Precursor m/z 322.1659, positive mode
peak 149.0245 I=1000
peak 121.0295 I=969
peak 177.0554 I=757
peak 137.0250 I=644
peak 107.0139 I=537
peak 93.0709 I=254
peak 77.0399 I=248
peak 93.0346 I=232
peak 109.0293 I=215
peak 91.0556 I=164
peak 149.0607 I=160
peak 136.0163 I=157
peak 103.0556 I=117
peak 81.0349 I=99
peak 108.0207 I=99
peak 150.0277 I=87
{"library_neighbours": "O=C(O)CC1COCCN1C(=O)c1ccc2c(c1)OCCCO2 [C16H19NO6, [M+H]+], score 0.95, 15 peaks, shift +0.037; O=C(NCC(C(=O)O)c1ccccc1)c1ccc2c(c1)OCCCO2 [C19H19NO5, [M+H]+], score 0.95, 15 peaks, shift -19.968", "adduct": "[M+H]+", "neutral_mass": "321.1576", "formula": "C17H23NO5", "precursor_ion": "C17H24NO5+", "fragments": "177.0554 C10H9O3+, 149.0245 C8H5O3+, 137.0250 C7H5O3+, 121.0295 C7H5O2+, 107.0139 C6H3O2+, 93.0709 C7H9+, 93.0346 C6H5O+, 77.0399 C6H5+", "diagnostic_ions": "77.0399 = phenyl", "groups": "carboxylic acid; amide; benzene ring", "smiles": "CC(C)C(C)(CC(=O)O)NC(=O)c1ccc2c(c1)OCCCO2", "instrument": "Bruker timsTOF Pro 2", "collision_energy": "60 eV", "ccs": "178.3"}
